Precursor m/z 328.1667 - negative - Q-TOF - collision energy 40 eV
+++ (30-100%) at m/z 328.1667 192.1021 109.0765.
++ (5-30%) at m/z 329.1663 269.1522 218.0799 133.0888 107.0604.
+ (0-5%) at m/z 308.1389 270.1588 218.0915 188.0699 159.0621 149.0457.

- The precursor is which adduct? [M-H]-
- What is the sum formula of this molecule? C18H23N3O3
- Which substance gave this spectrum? methyl 4-(propan-2-yl)-3-(1,3,5-trimethyl-1H-pyrazole-4-amido)benzoate
- Any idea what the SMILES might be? COC(=O)c1ccc(C(C)C)c(NC(=O)c2c(C)nn(C)c2C)c1
